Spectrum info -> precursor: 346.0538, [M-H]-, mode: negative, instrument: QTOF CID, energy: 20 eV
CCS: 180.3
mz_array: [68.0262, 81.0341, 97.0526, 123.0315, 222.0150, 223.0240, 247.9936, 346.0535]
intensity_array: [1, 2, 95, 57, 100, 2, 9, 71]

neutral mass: 347.0608
formula: C15H14ClN5OS
rdbe: 11
smiles: O=C(Cc1csc(Cc2cccc(Cl)c2)n1)NCc1nnc[nH]1
